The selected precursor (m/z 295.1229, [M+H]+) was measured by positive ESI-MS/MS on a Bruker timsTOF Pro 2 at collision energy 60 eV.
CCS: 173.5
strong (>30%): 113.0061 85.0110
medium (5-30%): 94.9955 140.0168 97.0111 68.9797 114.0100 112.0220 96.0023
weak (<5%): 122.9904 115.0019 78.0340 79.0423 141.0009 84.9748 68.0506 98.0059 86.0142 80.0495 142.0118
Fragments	140.0168 C6H6NOS+; 122.9904 C6H3OS+; 113.0061 C5H5OS+; 112.0220 C5H6NS+; 97.0111 C5H5S+; 94.9955 C5H3S+; 85.0110 C4H5S+
Formula	C13H18N4O2S
Rdbe	7
Groups	amide, aniline nitrogen, thiophene
Smiles	CC(C)(C)Cc1nnc(NCc2cc(C(N)=O)cs2)o1
